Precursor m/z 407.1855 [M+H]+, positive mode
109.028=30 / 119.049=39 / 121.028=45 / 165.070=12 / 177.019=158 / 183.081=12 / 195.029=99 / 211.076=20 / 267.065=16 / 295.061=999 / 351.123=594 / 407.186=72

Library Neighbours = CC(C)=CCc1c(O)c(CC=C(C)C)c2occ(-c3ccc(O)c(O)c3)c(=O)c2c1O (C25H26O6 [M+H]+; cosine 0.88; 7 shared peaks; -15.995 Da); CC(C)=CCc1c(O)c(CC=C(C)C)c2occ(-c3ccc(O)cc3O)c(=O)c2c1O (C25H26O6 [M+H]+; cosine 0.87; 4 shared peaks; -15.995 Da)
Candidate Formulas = C25H26O5 (+0.5 ppm), C13H33Cl2N6O2P (+0.6 ppm), C17H30N2O7S (+2.1 ppm); 67 CHNOPSFCl formulas within 5 ppm
Formula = C25H26O5
Class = Isoflavonoids / Isoflavans
Smiles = CC(C)=CCc1c(O)c(CC=C(C)C)c2occ(-c3ccc(O)cc3)c(=O)c2c1O
Name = 6,8-diprenylgenistein
Main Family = Fabaceae
Instrument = Orbitrap ID-X
Collision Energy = stepped or merged NCE 20/30/60
